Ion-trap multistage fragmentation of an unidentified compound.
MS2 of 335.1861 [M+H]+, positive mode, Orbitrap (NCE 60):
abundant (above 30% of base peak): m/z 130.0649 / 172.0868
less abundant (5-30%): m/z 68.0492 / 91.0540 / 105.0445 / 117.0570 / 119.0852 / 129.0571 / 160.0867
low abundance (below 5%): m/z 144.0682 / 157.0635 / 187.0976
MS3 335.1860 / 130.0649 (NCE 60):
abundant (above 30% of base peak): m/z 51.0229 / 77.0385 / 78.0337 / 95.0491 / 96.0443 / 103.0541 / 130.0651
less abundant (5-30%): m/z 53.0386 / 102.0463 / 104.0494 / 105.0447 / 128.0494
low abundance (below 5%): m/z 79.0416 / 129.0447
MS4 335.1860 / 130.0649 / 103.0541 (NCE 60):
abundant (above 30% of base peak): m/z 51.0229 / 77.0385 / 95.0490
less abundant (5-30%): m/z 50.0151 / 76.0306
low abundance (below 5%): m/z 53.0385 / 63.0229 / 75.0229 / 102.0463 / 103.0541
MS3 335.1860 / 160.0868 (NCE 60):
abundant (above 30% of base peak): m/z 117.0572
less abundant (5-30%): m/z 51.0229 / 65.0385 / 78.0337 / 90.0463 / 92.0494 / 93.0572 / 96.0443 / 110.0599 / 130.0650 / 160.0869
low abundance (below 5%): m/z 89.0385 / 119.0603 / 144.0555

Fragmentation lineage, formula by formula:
C20H23N4O+, minus C11H15N3O gives C9H8N+, minus CHN gives C8H7+
C20H23N4O+, minus C11H13NO gives C9H10N3+
Question: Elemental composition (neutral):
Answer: C20H22N4O
Question: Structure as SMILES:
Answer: N(Cc1cc(-c2ccccn2)nn1C)C(=O)C(CC)c1ccccc1
